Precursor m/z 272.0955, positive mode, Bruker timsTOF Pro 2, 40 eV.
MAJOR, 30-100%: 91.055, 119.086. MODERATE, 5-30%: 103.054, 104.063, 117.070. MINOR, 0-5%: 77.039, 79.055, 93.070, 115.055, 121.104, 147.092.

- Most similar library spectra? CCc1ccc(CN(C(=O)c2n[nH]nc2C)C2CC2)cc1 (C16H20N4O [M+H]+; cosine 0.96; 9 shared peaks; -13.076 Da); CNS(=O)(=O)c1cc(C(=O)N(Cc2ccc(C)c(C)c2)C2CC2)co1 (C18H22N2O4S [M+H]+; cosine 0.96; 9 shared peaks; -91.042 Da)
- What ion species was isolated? [M+H]+
- Give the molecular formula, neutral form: C12H17NO4S
- Parent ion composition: C12H18NO4S+
- What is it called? 3-(2,4,6-trimethylbenzenesulfonamido)propanoic acid
- Please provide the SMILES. c1(C)cc(C)c(S(=O)(=O)NCCC(=O)O)c(C)c1
